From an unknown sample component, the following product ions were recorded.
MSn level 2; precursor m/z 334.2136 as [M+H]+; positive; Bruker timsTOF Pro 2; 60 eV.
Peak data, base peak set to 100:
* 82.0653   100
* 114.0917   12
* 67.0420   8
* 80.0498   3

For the [M+H]+ case the neutral comes to 334.2136 - 1.0073 = 333.2063 Da.
Accurate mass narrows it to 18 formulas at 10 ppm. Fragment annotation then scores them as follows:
C15H28FN3O4 -0.2 ppm, 100%
C18H27N3O3 +3.2 ppm, 100%
C16H24FN7 -4.2 ppm, 100%
C23H27NO -8.8 ppm, 100%
Tie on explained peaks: C18H27N3O3 vs C16H24FN7. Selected C18H27N3O3 at +3.2 ppm, RDBE 7.
How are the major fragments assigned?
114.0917 C6H12NO+, loss of C12H16N2O2
82.0653 C5H8N+, loss of C13H20N2O3
67.0420 C4H5N+, loss of C14H23N2O3
Fragment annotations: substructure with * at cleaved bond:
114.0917 *C1CC(OC)CN1C
82.0653 *C1CC(*)N(C)C1
The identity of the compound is COc1ccccc1N1CCN(C(=O)C2CC(OC)CN2C)CC1, formula C18H27N3O3.
